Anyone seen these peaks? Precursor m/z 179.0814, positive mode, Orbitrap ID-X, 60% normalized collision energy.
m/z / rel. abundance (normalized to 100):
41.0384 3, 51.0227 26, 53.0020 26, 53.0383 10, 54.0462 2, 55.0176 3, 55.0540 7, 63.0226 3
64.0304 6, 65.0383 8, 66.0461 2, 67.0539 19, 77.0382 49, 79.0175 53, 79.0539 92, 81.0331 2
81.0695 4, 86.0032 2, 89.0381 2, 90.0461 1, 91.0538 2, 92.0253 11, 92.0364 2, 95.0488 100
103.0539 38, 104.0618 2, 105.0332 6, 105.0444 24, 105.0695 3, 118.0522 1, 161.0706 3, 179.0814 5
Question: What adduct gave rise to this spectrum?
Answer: [M+H]+
Question: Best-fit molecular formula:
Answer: C9H10N2O2
Question: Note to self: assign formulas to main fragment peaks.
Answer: 105.0444 C6H5N2+; 67.0539 C5H7+; 65.0383 C5H5+; 53.0383 C4H5+; 51.0227 C4H3+
Question: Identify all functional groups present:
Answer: carboxylic acid; pyrazole
Question: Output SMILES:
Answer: O=C(O)c1cc2n(n1)CC1(CC1)C2
